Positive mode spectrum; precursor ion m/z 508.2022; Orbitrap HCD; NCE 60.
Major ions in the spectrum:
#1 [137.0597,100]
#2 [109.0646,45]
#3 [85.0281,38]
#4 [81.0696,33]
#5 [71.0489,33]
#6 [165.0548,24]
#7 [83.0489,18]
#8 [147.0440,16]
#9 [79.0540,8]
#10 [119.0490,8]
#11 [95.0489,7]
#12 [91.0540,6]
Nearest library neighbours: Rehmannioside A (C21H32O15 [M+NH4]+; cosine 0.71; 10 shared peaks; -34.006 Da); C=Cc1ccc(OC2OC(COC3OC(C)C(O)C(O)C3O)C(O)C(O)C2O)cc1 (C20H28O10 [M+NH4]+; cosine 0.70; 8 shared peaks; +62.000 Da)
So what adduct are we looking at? [M+NH4]+
Which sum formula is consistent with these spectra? C21H30O13
Interpreted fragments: 137.0597 C8H9O2+, 109.0646 C7H9O+, 85.0281 C4H5O2+
Biosynthetic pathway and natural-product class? Terpenoids > Monoterpenoids
Connectivity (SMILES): CC1=CC(=O)C2(OC3OC(C)C(O)C(O)C3O)C=COC(OC3OC(CO)C(O)C(O)C3O)C12
Q: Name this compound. Teucardoside
Source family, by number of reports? Lamiaceae
